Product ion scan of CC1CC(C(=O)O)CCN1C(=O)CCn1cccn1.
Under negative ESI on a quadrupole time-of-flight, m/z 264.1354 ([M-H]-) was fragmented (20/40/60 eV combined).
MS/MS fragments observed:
142.0872  100 C7H12NO2-, 264.1359  82 C13H18N3O3-, 196.0984  66 C10H14NO3-, 67.0312  17 C3H3N2-, 220.1454  9 C12H18N3O-, 152.1078  6 C9H14NO-
